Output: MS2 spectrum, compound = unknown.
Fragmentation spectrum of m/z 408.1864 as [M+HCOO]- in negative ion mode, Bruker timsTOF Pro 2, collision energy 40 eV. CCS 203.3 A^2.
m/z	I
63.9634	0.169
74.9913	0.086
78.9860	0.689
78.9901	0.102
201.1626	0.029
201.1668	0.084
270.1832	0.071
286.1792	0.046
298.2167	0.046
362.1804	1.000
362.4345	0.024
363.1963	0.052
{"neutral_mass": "363.1868", "precursor_ion": "C21H30NO5S-", "fragments": "362.1804 C20H28NO3S-; 78.9860 CH3O2S-; 63.9634 O2S-", "formula": "C20H29NO3S", "rdbe": "7", "smiles": "CC(C)(C)c1ccc(C2(C(=O)NC3CCS(=O)(=O)C3)CCCC2)cc1"}
